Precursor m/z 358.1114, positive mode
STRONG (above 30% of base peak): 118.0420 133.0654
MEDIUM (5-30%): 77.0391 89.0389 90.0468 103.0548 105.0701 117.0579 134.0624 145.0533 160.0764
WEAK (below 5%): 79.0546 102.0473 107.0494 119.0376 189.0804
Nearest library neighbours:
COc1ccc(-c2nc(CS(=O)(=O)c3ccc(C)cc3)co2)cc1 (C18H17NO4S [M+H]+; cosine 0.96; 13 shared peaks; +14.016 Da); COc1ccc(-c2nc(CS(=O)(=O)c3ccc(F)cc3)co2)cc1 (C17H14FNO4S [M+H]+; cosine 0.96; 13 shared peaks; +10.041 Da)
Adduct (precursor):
[M+H]+
Which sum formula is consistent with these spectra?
C19H19NO4S
Note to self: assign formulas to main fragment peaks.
160.0764 C10H10NO+, 117.0579 C8H7N+, 103.0548 C8H7+, 90.0468 C7H6+, 89.0389 C7H5+
Degree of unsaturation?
11
Molecular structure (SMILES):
COc1ccc(-c2nc(CS(=O)(=O)c3ccc(C)cc3C)co2)cc1
Compound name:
4-[(2,4-dimethylbenzenesulfonyl)methyl]-2-(4-methoxyphenyl)-1,3-oxazole
Which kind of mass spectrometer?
Bruker timsTOF Pro 2
Collision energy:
60 eV
CCS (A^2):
186.1
